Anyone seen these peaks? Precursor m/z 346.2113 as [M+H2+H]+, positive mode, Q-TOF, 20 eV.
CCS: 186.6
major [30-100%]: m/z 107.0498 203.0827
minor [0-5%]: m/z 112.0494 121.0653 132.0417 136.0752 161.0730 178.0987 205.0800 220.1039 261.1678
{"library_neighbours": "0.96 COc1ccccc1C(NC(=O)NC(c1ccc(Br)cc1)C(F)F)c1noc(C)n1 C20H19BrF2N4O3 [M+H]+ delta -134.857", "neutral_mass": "343.1896", "candidate_formulas": "C17H27F2N3S (-2.9 ppm), C19H25N3O3 (-3.5 ppm), C17H24F3N3O (+3.6 ppm), C17H30NO4P (-8.4 ppm), C18H30ClNO3 (-8.9 ppm); 35 CHNOPSFCl formulas within 10 ppm", "formula": "C19H25N3O3", "groups": "amide; methoxy; benzene ring", "smiles": "COc1ccccc1C(NC(=O)CCC1CCCC1)c1noc(C)n1"}
